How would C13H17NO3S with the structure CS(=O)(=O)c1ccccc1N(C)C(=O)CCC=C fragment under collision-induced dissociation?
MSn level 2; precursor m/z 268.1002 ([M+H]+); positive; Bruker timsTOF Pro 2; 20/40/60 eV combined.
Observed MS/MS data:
106.065 196 C7H8N+
107.073 207 C7H9N+
171.036 78 C7H9NO2S+
186.059 999 C8H12NO2S+
188.055 71
268.101 455 C13H18NO3S+
Collision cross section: 152.6
